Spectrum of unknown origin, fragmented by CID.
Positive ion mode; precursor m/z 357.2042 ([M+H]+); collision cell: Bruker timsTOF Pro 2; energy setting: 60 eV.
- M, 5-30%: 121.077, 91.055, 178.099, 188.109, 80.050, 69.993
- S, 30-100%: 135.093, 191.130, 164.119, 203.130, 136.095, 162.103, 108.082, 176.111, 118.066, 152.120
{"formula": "C18H24N6O2", "smiles": "CC=CCn1c(=O)c2c(nc(-n3nc(CC)cc3CC)n2C)n(C)c1=O"}
